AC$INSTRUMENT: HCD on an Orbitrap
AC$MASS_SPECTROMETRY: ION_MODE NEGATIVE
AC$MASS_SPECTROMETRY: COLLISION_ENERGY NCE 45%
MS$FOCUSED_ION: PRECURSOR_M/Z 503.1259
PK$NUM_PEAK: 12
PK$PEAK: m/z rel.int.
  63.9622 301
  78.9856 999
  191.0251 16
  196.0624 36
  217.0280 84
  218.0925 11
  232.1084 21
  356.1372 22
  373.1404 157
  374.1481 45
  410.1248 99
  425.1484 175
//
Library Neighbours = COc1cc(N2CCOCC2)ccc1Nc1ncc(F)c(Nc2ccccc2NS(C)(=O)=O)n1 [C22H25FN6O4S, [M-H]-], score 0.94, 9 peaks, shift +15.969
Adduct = [M-H]-
Formula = C22H25ClN6O4S
Class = Oxazinanes / Morpholines
Smiles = COc1cc(N2CCOCC2)ccc1Nc1ncc(Cl)c(Nc2ccccc2NS(C)(=O)=O)n1
